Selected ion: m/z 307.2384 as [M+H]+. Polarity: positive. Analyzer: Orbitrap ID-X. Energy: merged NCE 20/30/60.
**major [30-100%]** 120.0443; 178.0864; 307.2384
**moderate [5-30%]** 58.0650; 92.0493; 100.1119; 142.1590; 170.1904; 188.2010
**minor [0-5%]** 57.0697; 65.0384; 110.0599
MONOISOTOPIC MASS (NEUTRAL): 306.2307. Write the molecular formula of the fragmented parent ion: C18H31N2O2+. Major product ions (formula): 178.0864 C10H12NO2+, 170.1904 C11H24N+, 120.0443 C7H6NO+. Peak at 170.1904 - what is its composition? C11H24N+. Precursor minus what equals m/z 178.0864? C8H19N. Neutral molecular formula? C18H30N2O2. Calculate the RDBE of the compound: 5. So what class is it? Benzoic acids and derivatives. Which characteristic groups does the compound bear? ester, tertiary amine, aniline nitrogen, benzene ring. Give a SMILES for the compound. CCCCN(CCCC)CCCOC(=O)c1ccc(N)cc1. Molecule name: butacaine.
